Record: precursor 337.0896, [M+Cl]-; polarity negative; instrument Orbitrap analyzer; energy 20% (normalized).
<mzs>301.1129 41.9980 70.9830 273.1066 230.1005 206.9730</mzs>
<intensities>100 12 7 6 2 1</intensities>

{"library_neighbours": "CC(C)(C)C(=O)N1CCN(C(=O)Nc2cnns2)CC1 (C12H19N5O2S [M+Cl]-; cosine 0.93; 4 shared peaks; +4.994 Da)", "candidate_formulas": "C15H24ClO2P (-0.2 ppm), C15H18N4OS (+0.2 ppm), C9H21Cl2FN6 (+4.4 ppm), C13H25Cl2FO2 (-4.5 ppm); 19 CHNOPSFCl formulas within 5 ppm", "formula": "C15H18N4OS", "fragments": "301.1129 C15H17N4OS-; 41.9980 CNO-", "neutral_losses": "ClH (hydrogen chloride) to 301.1129", "smiles": "Cc1ccc(C)c(C2CCCN2C(=O)Nc2cnns2)c1"}
